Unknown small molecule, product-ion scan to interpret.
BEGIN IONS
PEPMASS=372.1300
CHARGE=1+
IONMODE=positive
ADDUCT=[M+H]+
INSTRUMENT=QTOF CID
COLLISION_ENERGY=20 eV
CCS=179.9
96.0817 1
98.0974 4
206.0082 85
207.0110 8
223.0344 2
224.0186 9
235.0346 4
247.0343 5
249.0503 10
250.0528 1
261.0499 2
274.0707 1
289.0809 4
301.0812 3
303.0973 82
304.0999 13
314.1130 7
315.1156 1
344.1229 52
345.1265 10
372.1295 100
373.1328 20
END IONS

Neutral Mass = 371.1216
Precursor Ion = C18H19FN5OS+
Fragments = 303.0973 C16H16FN2OS+, 289.0809 C15H14FN2OS+, 249.0503 C12H10FN2OS+, 247.0343 C12H8FN2OS+, 235.0346 C11H8FN2OS+, 224.0186 C13H6NOS+, 206.0082 C10H5FNOS+, 98.0974 C6H12N+
Formula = C18H18FN5OS
Rdbe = 12
Groups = amide, benzene ring, piperidine, thiazole, aryl fluoride
Smiles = O=C(c1csc(-c2ccccc2F)n1)N1CCCC(Cn2ccnn2)C1
Name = 1-[2-(2-fluorophenyl)-1,3-thiazole-4-carbonyl]-3-[(1H-1,2,3-triazol-1-yl)methyl]piperidine
